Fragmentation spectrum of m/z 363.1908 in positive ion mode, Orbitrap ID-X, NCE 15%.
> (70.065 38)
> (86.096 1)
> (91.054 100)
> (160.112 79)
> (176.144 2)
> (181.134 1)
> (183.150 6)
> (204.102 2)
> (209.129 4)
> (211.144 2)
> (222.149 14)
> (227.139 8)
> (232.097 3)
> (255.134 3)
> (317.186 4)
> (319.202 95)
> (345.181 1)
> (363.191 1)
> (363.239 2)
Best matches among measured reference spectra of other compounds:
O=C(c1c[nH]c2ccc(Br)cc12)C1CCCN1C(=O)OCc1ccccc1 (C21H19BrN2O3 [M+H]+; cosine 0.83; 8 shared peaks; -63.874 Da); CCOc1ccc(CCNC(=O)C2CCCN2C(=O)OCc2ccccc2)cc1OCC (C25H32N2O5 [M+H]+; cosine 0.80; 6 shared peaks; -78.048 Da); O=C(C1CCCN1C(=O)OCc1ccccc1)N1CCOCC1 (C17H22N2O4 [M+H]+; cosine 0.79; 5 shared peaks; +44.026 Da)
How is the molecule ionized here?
[M+H]+
Neutral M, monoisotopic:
362.1842
Formula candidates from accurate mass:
C19H26N2O5 (-1.8 ppm), C10H28F2N8S2 (-3.1 ppm), C19H32ClFOS (-3.1 ppm); 27 CHNOPSFCl formulas within 5 ppm
Formula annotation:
C19H26N2O5
Write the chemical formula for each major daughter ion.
319.202 C18H27N2O3+, 227.139 C11H19N2O3+, 160.112 C11H14N+, 91.054 C7H7+, 70.065 C4H8N+
Degrees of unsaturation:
8
Proposed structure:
c1ccccc1COC(=O)N1CCCC1C(=O)NC(CC(C)C)C(=O)O
Record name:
Prolylleucine
